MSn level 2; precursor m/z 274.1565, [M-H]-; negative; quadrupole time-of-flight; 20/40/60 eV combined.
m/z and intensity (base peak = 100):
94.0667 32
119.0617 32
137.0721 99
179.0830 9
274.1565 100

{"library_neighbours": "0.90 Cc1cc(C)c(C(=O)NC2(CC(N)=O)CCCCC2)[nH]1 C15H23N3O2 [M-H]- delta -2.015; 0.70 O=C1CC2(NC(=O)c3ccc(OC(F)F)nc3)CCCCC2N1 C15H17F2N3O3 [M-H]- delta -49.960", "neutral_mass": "275.1634", "formula": "C15H21N3O2", "rdbe": "7", "smiles": "Cc1cc(C)c(C(=O)N2CC(=O)NC3CCCCC32)[nH]1"}
